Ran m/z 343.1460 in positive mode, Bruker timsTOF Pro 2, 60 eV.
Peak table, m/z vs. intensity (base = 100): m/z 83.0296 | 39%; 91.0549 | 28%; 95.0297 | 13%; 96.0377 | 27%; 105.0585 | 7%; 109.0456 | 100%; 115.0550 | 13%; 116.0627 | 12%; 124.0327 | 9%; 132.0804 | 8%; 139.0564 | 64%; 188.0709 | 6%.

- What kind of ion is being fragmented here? [M+H]+
- Molecular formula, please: C19H19FN2O3
- Inferred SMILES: COc1cc(F)cc(CNC(=O)c2ccc3c(c2)CCCC(=O)N3)c1
